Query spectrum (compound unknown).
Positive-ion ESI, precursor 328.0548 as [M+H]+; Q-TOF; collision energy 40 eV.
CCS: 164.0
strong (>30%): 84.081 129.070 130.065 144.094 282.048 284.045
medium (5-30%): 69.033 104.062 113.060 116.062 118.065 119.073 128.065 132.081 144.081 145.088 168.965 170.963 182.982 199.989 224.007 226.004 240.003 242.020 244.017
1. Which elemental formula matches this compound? C14H18BrNO3
2. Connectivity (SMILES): CC(C)(O)C(=O)N1CCOC(c2ccccc2Br)C1
